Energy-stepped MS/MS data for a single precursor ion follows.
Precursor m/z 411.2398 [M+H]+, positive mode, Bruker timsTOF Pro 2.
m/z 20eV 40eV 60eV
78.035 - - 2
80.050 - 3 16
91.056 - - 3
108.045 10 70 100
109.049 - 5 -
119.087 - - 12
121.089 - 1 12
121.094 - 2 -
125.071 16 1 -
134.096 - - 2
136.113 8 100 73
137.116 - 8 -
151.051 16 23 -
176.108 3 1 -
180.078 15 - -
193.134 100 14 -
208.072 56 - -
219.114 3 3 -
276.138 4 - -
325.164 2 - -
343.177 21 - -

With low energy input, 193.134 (C11H17N2O+) is the prominent product ion; with high energy input, 108.045 (C6H6NO+) is.
Main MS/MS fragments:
343.177 C18H23N4O3+; 208.072 C9H10N3O3+; 193.134 C11H17N2O+; 180.078 C8H10N3O2+; 151.051 C7H7N2O2+; 136.113 C9H14N+; 125.071 C6H9N2O+; 121.089 C8H11N+
Elemental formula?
C23H30N4O3
Structure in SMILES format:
Cc1cc(C)c(NC(=O)CNC(=O)NCc2cccnc2OC2CCCC2)c(C)c1
